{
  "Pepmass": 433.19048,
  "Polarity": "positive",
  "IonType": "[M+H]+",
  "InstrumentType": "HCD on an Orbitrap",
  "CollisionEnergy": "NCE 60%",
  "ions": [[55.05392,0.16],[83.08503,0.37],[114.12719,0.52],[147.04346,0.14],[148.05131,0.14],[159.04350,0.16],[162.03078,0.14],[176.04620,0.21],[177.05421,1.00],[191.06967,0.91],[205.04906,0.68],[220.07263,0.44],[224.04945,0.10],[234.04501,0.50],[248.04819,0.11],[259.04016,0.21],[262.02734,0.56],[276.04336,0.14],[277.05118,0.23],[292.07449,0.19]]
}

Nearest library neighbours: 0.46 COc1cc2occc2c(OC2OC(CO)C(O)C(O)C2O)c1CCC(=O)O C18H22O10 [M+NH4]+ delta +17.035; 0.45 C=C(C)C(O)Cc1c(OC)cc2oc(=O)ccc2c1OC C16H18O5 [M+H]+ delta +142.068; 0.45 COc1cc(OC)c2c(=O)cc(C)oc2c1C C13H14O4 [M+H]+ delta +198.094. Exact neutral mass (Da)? 432.1831. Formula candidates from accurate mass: C21H28N4O4S (+0.2 ppm), C22H34Cl2O4 (-0.5 ppm), C26H25FN2O3 (-4.0 ppm); 81 CHNOPSFCl formulas within 5 ppm. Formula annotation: C21H28N4O4S. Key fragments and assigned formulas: 191.06967 C11H11O3+; 177.05421 C10H9O3+; 114.12719 C7H16N+. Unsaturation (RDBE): 10. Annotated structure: COc1ccc(C(c2sc3ncnn3c2O)N(C)C2CCCCC2)c(OC)c1OC.
